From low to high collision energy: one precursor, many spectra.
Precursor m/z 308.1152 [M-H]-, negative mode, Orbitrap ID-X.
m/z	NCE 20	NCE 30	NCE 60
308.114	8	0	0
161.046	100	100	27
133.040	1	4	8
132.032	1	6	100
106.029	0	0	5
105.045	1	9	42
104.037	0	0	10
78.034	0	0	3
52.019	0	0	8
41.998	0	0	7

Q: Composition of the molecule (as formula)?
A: C16H15N5O2
Q: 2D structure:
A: O=C(NCCc1ccccc1)Nc1ccc2[nH]nnc(=O)c2c1
